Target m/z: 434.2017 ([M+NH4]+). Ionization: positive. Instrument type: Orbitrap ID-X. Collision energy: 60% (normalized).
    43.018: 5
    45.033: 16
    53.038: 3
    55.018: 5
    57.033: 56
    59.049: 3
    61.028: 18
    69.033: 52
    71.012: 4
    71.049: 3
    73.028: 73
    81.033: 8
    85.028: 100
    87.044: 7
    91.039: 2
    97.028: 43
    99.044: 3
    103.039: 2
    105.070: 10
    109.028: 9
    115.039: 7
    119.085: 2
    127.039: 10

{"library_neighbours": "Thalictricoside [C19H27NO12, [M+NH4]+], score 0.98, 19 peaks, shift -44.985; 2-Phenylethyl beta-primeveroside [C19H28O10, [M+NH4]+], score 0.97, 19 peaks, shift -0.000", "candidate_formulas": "C19H28O10 (-0.9 ppm), C29H21FN2 (-2.4 ppm), C19H30FN2O3PS (-4.8 ppm); 72 CHNOPSFCl formulas within 5 ppm", "formula": "C19H28O10", "precursor_ion": "C19H32NO10+", "class": "Carbohydrates and carbohydrate conjugates", "smiles": "OCC1OC(OCCc2ccccc2)C(OC2OCC(O)C(O)C2O)C(O)C1O"}
